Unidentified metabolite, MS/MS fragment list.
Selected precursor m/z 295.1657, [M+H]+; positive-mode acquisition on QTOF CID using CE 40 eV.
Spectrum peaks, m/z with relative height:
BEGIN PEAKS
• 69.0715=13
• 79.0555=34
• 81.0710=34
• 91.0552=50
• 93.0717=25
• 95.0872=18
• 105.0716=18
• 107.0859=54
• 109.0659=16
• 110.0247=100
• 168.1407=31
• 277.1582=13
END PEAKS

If [M+H]+ is correct, the neutral compound is 295.1657 - 1.0073 = 294.1584 Da.
Formula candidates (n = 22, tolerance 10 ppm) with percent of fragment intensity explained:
C15H22N2O4 +1.6 ppm, 100%
C16H18N6 -3.0 ppm, 65%
C13H19FN6O -6.8 ppm, 100%
C15H23ClN4 -9.2 ppm, 65%
Coverage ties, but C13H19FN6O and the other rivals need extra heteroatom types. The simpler C15H22N2O4 is right (+1.6 ppm; RDBE 6).
Breaking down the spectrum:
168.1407 C10H18NO+, loss of C5H5NO3
110.0247 C5H4NO2+, loss of C10H19NO2
107.0859 C8H11+, loss of C7H12N2O4
93.0717 C7H9+, loss of C8H14N2O4
91.0552 C7H7+, loss of C8H16N2O4
81.0710 C6H9+, loss of C9H14N2O4
79.0555 C6H7+, loss of C9H16N2O4
Fragment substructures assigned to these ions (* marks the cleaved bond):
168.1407 *CC1CCC2(CCOCC2)CN1*
110.0247 *C(=O)c1nocc1C
ID: O1CCC2(CC1)CCC(CO)N(C(=O)c1nocc1C)C2  FORMULA: C15H22N2O4
